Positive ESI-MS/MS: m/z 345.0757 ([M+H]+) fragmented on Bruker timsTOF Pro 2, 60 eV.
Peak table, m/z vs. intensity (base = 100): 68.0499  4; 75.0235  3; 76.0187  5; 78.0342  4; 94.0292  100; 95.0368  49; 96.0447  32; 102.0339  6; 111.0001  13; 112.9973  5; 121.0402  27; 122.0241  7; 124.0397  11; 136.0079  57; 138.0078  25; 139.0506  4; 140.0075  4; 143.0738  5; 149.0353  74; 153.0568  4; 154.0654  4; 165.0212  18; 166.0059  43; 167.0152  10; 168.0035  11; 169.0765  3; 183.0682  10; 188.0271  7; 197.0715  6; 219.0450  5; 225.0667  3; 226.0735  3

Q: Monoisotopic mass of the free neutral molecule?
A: 344.0676
Q: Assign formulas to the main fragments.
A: 166.0059 C8H5ClNO+, 165.0212 C8H6ClN2+, 149.0353 C7H5N2O2+, 124.0397 C6H6NO2+, 121.0402 C6H5N2O+, 111.0001 C6H4Cl+, 96.0447 C5H6NO+, 94.0292 C5H4NO+
Q: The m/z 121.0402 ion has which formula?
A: C6H5N2O+
Q: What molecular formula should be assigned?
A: C16H13ClN4O3
Q: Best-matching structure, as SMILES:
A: Cc1nc(C(NC(=O)c2cncc(O)c2)c2ccc(Cl)cc2)no1
Q: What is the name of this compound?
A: N-[(4-chlorophenyl)(5-methyl-1,2,4-oxadiazol-3-yl)methyl]-5-hydroxypyridine-3-carboxamide
